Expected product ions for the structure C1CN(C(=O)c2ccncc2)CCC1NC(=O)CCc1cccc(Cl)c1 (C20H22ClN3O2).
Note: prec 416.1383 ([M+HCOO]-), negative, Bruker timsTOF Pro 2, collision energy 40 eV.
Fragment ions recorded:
121.041 159
165.010 100
181.040 36
181.043 39
182.037 446
208.054 46
236.083 59
236.088 63
370.133 999
371.132 135
CCS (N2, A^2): 202.4
